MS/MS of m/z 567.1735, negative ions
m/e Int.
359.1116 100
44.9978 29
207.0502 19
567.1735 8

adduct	[M+HCOO]-
formula	C25H30O12
smiles	COC(=O)c1c(C)cc(OC(=O)c2c(C)cc(OC)cc2OC)cc1OC1OC(CO)C(O)C(O)C1O
instrument	Orbitrap ID-X
collision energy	NCE 15
